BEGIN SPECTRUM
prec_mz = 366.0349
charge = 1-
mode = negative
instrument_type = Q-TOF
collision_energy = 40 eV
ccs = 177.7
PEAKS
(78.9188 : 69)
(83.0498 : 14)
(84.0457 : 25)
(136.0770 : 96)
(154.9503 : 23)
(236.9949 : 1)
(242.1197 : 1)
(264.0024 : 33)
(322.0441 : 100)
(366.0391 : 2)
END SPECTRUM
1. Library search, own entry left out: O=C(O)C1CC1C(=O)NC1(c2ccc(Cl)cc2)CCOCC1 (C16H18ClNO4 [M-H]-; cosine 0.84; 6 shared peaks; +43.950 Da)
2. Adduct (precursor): [M-H]-
3. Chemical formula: C16H18BrNO4
4. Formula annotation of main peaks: 322.0441 C15H17BrNO2-; 136.0770 C8H10NO-; 78.9188 Br-
5. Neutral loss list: CO2 (carbon dioxide) to 322.0441
6. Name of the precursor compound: 2-{[4-(4-bromophenyl)oxan-4-yl]carbamoyl}cyclopropane-1-carboxylic acid
7. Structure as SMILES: O=C(O)C1CC1C(=O)NC1(c2ccc(Br)cc2)CCOCC1
